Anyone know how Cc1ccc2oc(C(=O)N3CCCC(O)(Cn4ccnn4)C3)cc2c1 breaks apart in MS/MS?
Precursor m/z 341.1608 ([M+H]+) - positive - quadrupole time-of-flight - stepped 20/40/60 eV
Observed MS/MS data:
159.0448 100 "C10H7O2+"
103.0553 23 "C8H7+"
254.1182 14 "C16H16NO2+"
341.1620 12 "C18H21N4O3+"
242.1183 7 "C15H16NO2+"
77.0397 4 "C6H5+"
96.0820 2 "C6H10N+"
313.1559 2
272.1290 2 "C16H18NO3+"
